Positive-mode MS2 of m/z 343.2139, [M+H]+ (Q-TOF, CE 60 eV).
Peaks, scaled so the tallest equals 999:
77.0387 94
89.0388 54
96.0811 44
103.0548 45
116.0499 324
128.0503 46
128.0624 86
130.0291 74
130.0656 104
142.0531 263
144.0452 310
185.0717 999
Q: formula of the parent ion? C19H27N4O2+. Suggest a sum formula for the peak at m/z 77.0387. C6H5+. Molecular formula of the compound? C19H26N4O2. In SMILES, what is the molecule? C1C(OC)CN(C)C1CN(C)C(=O)c1cn(C)nc1-c1ccccc1. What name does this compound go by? N-{[(2S,4S)-4-methoxy-1-methylpyrrolidin-2-yl]methyl}-N,1-dimethyl-3-phenyl-1H-pyrazole-4-carboxamide.
